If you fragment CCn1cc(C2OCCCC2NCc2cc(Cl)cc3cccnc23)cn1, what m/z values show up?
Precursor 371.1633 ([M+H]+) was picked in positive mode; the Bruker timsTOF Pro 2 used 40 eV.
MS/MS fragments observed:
81.045 (6, C4H5N2+), 97.076 (5, C5H9N2+), 109.076 (50, C6H9N2+), 123.092 (12, C7H11N2+), 137.071 (3, C7H9N2O+), 151.087 (28, C8H11N2O+), 176.027 (29, C10H7ClN+), 179.118 (100, C10H15N2O+)
Ion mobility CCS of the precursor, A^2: 187.5
